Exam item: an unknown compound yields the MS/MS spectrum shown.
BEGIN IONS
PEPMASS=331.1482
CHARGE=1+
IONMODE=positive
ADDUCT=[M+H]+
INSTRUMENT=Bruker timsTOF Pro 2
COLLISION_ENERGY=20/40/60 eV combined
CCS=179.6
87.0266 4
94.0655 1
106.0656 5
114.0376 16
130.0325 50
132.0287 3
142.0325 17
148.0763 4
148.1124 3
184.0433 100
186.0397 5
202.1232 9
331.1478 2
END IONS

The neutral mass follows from [M+H]+ as 331.1482 - 1.0073 = 330.1409 Da.
10 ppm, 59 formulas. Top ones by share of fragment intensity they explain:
C15H23FN2O3S -1.3 ppm, 96%
C13H17F3N6O -2.0 ppm, 56%
C18H22N2O2S +2.2 ppm, 96%
C10H18N8O5 +2.7 ppm, 52%
Coverage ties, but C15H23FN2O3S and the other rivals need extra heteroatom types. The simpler C18H22N2O2S is right (+2.2 ppm; RDBE 9).
Sub-formulas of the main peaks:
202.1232 C13H16NO+, loss of C5H7NOS
184.0433 C8H10NO2S+, loss of C10H13N
142.0325 C6H8NOS+, loss of C12H15NO
130.0325 C5H8NOS+, loss of C13H15NO
114.0376 C5H8NS+, loss of C13H15NO2
ID: Cc1sc(=O)n(CCC(=O)N(CC2CC2)c2ccccc2)c1C  FORMULA: C18H22N2O2S
